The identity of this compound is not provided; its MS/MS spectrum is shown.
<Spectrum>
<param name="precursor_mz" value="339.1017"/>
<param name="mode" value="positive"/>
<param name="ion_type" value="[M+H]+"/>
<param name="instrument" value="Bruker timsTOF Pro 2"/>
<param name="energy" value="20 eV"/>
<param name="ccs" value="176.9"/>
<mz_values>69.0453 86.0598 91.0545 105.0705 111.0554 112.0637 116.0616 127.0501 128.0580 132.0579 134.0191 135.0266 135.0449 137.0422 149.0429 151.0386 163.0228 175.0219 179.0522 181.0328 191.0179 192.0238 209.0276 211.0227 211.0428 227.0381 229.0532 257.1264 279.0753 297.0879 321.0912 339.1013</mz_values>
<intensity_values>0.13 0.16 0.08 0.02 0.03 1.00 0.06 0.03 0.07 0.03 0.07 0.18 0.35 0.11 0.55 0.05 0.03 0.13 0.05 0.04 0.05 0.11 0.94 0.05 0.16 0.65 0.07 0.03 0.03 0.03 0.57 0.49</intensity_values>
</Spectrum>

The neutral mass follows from [M+H]+ as 339.1017 - 1.0073 = 338.0944 Da.
Mass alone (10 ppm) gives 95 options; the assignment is C15H18N2O5S, error +2.3 ppm, RDBE 8.
Fragment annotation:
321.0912 C15H17N2O4S+, loss of water (H2O)
227.0381 C10H11O4S+, loss of C5H8N2O
211.0428 C10H11O3S+, loss of C5H8N2O2
209.0276 C10H9O3S+, loss of C5H10N2O2
192.0238 C10H8O2S+, loss of C5H11N2O3
137.0422 C8H9S+, loss of C7H10N2O5
135.0266 C8H7S+, loss of C7H12N2O5
112.0637 C5H8N2O+, loss of C10H11O4S
69.0453 C3H5N2+, loss of C12H14O5S
Candidate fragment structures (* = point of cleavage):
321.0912 *C(=O)c1ccc(C(C)C)c(S(=O)(=O)Nc2c(C)noc2C)c1
227.0381 *S(=O)(=O)c1cc(C(=O)O)ccc1C(C)C
211.0428 *C(=O)c1ccc(C(C)C)c(S(*)(=O)=O)c1
209.0276 *C(=O)c1ccc(C(C)C)c(S(*)(=O)=O)c1
In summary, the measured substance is Cc1noc(C)c1NS(=O)(=O)c1cc(C(=O)O)ccc1C(C)C, of composition C15H18N2O5S.
